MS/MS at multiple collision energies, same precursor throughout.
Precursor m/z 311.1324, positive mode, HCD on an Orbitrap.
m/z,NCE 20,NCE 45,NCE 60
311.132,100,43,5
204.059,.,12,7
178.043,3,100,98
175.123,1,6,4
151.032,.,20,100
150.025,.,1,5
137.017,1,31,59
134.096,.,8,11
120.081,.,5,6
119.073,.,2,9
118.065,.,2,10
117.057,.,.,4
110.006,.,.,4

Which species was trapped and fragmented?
[M+H]+
Fragmentation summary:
204.059 C10H10N3S+; 178.043 C8H8N3S+; 137.017 C6H5N2S+; 134.096 C9H12N+; 118.065 C8H8N+
What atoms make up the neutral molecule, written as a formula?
C17H18N4S
Candidate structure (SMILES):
Cc1cccc(N2CCN(c3ncnc4ccsc34)CC2)c1
